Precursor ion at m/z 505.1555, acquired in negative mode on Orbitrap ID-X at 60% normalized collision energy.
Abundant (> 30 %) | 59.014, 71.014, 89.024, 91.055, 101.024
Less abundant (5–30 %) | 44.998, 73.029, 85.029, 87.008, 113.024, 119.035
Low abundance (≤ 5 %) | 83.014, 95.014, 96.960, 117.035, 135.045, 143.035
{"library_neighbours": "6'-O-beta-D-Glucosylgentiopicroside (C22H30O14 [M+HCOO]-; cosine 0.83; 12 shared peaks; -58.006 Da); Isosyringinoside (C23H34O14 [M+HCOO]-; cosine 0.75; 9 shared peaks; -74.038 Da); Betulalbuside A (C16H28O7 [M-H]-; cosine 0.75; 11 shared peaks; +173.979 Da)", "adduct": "[M+HCOO]-", "neutral_mass": "460.1581", "candidate_formulas": "C17H32Cl2FN4O3P (0.0 ppm), C25H24N4O3S (+0.8 ppm), C12H29ClF3N6O5P (-1.0 ppm), C20H28O12 (-1.7 ppm), C24H29ClN2O3S (-3.1 ppm); 145 CHNOPSFCl formulas within 5 ppm", "formula": "C20H28O12", "class": "Organooxygen compounds / Carbohydrates and carbohydrate conjugates", "groups": "ester; alcohol; glycoside; benzene ring", "smiles": "O=C(Cc1ccccc1)OCC1OC(OC2OC(CO)C(O)C(O)C2O)C(O)C(O)C1O"}
